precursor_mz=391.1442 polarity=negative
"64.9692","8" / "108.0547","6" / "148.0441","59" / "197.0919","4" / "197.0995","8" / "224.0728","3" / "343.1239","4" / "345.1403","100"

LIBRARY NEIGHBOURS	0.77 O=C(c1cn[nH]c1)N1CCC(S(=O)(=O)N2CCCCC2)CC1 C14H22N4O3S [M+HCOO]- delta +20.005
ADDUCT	[M+HCOO]-
CANDIDATE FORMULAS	C17H22N4O2S (-1.0 ppm), C17H28ClO3P (-1.3 ppm), C18H23N2O3P (+4.0 ppm), C15H29Cl2FO3 (-5.1 ppm); 70 CHNOPSFCl formulas within 10 ppm
FORMULA	C17H22N4O2S
RDBE	9
SMILES	Cc1nccc(NCc2cccc(S(=O)(=O)N3CCCCC3)c2)n1
INSTRUMENT	Bruker timsTOF Pro 2
COLLISION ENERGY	40 eV
CCS	189.2
